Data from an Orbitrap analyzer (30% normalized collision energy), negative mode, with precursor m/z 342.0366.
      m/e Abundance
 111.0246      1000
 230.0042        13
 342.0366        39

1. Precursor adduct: [M-H]-
2. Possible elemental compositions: C15H9N3O7 (-0.5 ppm), C15H15ClFNO3S (-1.9 ppm), C7H17Cl2F2N5O2S (-2.7 ppm), C15H12ClF2NO4 (+4.6 ppm); 54 CHNOPSFCl formulas within 5 ppm
3. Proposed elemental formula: C15H15ClFNO3S
4. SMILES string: Cc1ccc(Cl)cc1NS(=O)(=O)CCOc1ccc(F)cc1
